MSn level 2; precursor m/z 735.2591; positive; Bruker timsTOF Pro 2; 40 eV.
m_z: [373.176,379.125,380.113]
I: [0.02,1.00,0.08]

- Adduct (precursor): [2M+Na]+
- Mass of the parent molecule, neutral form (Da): 356.1348
- Chemical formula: C17H19F3N2O3
- Unsaturation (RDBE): 8
